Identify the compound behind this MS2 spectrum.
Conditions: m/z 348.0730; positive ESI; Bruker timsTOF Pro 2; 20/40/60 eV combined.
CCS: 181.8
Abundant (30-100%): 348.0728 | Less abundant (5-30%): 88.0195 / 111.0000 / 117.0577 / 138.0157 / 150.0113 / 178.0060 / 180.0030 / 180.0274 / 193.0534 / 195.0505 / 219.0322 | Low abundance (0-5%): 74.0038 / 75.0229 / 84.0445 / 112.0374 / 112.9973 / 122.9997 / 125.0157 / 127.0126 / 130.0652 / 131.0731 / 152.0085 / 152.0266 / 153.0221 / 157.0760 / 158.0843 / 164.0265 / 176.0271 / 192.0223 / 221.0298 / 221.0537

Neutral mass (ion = [M+H]+): 348.0730 - 1.0073 = 347.0657 Da.
Mass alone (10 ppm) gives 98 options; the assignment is C14H13ClF3N3O2, error +2.5 ppm, RDBE 8.
Major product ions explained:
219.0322 C11H8ClN2O+, loss of C3H6F3NO
138.0157 C4H3F3NO+, loss of C10H11ClN2O
88.0195 C3H3FNO+, loss of C11H11ClF2N2O
Proposed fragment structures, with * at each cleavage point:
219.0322 *C(=O)c1cn(-c2ccc(Cl)cc2)nc1C
138.0157 *CC(NC(*)=O)C(F)(F)F
The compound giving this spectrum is 1-(4-chlorophenyl)-3-methyl-N-[(2R)-1,1,1-trifluoro-3-hydroxypropan-2-yl]-1H-pyrazole-4-carboxamide, C14H13ClF3N3O2, SMILES Cc1nn(-c2ccc(Cl)cc2)cc1C(=O)NC(CO)C(F)(F)F.
